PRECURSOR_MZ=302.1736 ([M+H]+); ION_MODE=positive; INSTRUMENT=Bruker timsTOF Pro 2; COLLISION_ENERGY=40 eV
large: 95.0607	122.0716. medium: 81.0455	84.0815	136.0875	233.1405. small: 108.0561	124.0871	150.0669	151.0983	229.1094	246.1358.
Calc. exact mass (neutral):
301.1651
Composition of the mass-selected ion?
C14H20N7O+
Motif-indicating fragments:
84.0815 = tetrahydropyridinium (piperidine type)
Molecular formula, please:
C14H19N7O
Putative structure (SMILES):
CNc1nc(C)cc(C(=O)N2CCCCC2c2nc[nH]n2)n1
